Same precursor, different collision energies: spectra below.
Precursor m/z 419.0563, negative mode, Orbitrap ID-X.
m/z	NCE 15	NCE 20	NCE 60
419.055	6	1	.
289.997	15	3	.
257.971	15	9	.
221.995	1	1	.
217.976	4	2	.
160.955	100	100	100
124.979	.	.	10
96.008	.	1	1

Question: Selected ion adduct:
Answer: [M-H]-
Question: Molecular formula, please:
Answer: C20H18Cl2N2O4
Question: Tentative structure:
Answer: COC(=O)C(Cc1c[nH]c2ccccc12)NC(=O)COc1ccc(Cl)cc1Cl
